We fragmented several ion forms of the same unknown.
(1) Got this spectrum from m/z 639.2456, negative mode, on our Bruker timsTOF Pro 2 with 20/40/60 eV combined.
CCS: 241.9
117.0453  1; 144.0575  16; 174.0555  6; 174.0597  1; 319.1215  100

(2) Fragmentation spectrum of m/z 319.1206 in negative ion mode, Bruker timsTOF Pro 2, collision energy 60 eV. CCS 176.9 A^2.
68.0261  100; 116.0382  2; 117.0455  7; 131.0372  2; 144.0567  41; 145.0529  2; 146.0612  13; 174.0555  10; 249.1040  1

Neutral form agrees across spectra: 320.1264 from 639.2456 as [2M-H]-; 320.1279 from 319.1206 as [M-H]-.
formula: C18H16N4O2
fragments: from the [2M-H]- precursor, 319.1215 C18H15N4O2-, 174.0555 C10H8NO2-, 144.0575 C8H6N3-
smiles: O=C(c1ccc(-n2cnnc2)cc1)N1CCCc2cccc(O)c21
